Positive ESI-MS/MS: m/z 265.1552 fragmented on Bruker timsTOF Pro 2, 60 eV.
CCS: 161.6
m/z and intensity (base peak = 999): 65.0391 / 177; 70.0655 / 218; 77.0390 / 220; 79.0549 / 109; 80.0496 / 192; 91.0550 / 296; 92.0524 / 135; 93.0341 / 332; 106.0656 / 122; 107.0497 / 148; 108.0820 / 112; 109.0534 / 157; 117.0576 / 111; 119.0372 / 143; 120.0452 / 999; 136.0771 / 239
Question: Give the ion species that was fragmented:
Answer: [M+H]+
Question: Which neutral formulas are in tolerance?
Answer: C7H20N8OS (-0.6 ppm), C14H20N2O3 (+2.0 ppm), C9H21ClN6O (+5.2 ppm), C7H17FN8O2 (+7.8 ppm), C14H23ClF2 (+8.7 ppm); 12 CHNOPSFCl formulas within 10 ppm
Question: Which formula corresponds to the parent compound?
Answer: C14H20N2O3
Question: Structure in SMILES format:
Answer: COC(=O)CCN1CCN(c2ccccc2O)CC1
